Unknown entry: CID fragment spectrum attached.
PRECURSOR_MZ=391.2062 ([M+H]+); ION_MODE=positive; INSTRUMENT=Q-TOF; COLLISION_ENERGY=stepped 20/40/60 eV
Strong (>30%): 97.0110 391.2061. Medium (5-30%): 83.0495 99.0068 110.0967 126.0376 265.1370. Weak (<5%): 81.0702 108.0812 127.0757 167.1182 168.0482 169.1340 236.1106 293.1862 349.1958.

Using [M+H]+, the arithmetic 391.2062 - 1.0073 gives 390.1989 Da for M.
80 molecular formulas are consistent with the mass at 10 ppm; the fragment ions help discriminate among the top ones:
C18H31FN2O4S +0.2 ppm, 90%
C14H30N8OS2 +1.3 ppm, 93%
C21H30N2O3S +3.1 ppm, 90%
C19H27FN6S -3.3 ppm, 83%
Tie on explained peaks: C21H30N2O3S vs C14H30N8OS2. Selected C21H30N2O3S at +3.1 ppm, RDBE 8.
Major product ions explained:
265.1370 C14H21N2OS+, loss of C7H10O2
126.0376 C6H8NS+, loss of C15H23NO3
110.0967 C7H12N+, loss of C14H19NO3S
97.0110 C5H5S+, loss of C16H26N2O3
83.0495 C5H7O+, loss of C16H24N2O2S
Likely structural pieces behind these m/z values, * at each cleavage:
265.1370 *N1CCC2(CC1)CC2N(Cc1ccsc1)C(C)=O
110.0967 *C1CC12CCN(*)CC2
97.0110 *Cc1ccsc1
83.0495 *CC1CCOC1
Answer: C21H30N2O3S, CC(=O)N(Cc1ccsc1)C1CC12CCN(C(=O)CCC1CCOC1)CC2
